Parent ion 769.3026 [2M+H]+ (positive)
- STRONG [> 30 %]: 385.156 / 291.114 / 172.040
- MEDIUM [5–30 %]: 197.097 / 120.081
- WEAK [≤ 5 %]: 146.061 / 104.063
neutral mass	384.1474
formula	C24H20N2O3
fragments	385.156 C24H21N2O3+; 291.114 C18H15N2O2+; 197.097 C14H13O+; 172.040 C10H6NO2+; 146.061 C9H8NO+; 120.081 C8H10N+
smiles	O=C(NCc1ccc(COc2ccccc2)cc1)c1c[nH]c(=O)c2ccccc12
instrument	Bruker timsTOF Pro 2
collision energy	20/40/60 eV combined
ccs	254.4
